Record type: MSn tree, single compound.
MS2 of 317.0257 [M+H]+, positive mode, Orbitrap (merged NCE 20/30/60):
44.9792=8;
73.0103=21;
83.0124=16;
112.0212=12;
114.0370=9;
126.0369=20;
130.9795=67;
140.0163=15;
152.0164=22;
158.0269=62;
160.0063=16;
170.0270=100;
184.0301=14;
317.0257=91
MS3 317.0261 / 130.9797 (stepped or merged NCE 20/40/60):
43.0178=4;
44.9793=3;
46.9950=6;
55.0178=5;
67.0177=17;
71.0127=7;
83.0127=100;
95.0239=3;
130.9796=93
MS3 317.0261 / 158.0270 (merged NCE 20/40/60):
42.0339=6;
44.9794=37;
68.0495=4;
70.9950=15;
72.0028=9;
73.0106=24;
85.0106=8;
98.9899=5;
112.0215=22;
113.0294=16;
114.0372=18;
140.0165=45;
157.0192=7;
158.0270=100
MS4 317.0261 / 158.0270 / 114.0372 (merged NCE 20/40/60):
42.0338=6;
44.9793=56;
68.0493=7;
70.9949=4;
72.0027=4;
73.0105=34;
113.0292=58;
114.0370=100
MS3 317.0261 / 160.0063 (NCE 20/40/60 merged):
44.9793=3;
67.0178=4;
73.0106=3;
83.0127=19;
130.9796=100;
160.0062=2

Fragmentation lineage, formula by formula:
C11H13N2O5S2+, minus C7H10N2O2S gives C4H3O3S+
C11H13N2O5S2+, minus C5H5NO3S gives C6H8NO2S+, minus CO2 gives C5H8NS+
C11H13N2O5S2+, minus C6H7NO2S gives C5H6NO3S+
What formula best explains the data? C11H12N2O5S2. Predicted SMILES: Cc1nc(CCNS(=O)(=O)c2ccoc2)sc1C(=O)O.
